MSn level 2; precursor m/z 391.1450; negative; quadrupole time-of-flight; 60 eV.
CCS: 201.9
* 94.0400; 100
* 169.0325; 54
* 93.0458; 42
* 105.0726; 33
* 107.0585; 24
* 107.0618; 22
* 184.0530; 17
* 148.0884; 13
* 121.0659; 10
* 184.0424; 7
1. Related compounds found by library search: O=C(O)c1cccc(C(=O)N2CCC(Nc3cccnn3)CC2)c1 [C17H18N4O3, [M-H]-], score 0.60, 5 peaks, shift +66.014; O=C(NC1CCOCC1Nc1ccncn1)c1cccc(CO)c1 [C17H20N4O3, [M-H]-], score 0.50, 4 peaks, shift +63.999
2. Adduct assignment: [M+HCOO]-
3. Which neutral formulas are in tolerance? C17H22N4O2S (+1.3 ppm), C16H24ClF5 (-5.4 ppm), C19H23ClN2O2 (+5.8 ppm), C16H27Cl2F3 (+7.5 ppm); 68 CHNOPSFCl formulas within 10 ppm
4. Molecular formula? C17H22N4O2S
5. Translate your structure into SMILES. CCc1ccccc1S(=O)(=O)N1CCC(Nc2cccnn2)CC1
